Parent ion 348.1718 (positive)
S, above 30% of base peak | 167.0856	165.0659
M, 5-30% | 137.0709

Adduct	[M+H]+
Candidate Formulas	C19H26NO3P (-1.5 ppm), C13H23ClFN7O (+2.5 ppm), C21H21N3O2 (+3.3 ppm); 24 CHNOPSFCl formulas within 5 ppm
Formula	C21H21N3O2
Fragments	167.0856 C13H11+; 165.0659 C8H9N2O2+; 137.0709 C7H9N2O+
Smiles	Cc1ccc(=O)n(C(C)C(=O)NC(c2ccccc2)c2ccccc2)n1
Instrument	Orbitrap ID-X
Collision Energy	15% (normalized)
